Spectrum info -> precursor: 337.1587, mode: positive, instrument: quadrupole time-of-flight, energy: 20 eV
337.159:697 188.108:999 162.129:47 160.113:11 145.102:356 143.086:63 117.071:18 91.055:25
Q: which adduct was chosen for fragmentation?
[M+H]+
Candidate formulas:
C11H23F3N2O6 (+1.8 ppm), C17H24N2O3S (+2.0 ppm), C12H19F3N6O2 (-2.2 ppm), C17H27ClF2S (+7.2 ppm), C9H23ClF2N6O3 (+7.7 ppm); 50 CHNOPSFCl formulas within 10 ppm
Formula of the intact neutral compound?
C17H24N2O3S
Precursor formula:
C17H25N2O3S+
Which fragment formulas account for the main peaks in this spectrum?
188.108 C12H14NO+, 162.129 C11H16N+, 145.102 C11H13+, 143.086 C11H11+
What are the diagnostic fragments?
91.055 = benzyl/tropylium
Structure, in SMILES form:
O=C(NCC1CCS(=O)(=O)C1)N1CCC(Cc2ccccc2)C1
